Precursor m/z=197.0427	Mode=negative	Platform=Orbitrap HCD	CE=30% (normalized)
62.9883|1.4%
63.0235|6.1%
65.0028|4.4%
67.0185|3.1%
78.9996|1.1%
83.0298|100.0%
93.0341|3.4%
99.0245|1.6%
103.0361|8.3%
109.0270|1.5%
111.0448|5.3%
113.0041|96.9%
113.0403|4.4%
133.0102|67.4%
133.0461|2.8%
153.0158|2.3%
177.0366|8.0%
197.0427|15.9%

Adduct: [M-H]-
Neutral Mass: 198.0504
Precursor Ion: C7H8F3O3-
Neutral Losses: FH (hydrogen fluoride) to 177.0366
Formula: C7H9F3O3
Smiles: CC1OCC(C(F)(F)F)C1C(=O)O
